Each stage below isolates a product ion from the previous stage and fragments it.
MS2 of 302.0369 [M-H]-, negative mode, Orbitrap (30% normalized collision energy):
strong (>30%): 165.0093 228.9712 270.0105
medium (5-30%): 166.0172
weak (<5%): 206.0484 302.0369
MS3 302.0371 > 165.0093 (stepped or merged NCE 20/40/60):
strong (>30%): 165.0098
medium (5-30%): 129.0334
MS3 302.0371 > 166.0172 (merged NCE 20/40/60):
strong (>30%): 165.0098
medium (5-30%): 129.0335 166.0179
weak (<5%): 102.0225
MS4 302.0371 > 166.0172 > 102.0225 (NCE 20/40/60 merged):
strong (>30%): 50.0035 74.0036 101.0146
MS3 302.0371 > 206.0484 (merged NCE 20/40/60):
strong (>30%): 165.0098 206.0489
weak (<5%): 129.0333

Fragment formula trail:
C11H13ClN3O3S- -(C4H8O3S)-> C7H5ClN3-
Provide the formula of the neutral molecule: C11H14ClN3O3S. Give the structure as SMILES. COC(C)CS(=O)(=O)Nc1cc(Cl)cc2cn[nH]c12.
